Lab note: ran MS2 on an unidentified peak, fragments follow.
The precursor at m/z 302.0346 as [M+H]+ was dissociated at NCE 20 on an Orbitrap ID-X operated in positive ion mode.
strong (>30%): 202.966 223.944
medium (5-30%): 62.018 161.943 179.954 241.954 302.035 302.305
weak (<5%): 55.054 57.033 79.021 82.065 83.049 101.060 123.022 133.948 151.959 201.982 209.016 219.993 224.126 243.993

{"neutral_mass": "301.0272", "precursor_ion": "C13H14Cl2NO3+", "fragments": "243.993 C10H8Cl2NO2+, 223.944 C10H2Cl2O2+, 201.982 C8H6Cl2NO+, 83.049 C5H7O+, 55.054 C4H7+", "formula": "C13H13Cl2NO3", "rdbe": "7", "groups": "amide; methoxy; benzene ring; morpholine; aryl chloride", "smiles": "COc1cc(Cl)c(Cl)cc1C(=O)N1C2COCC1C2"}
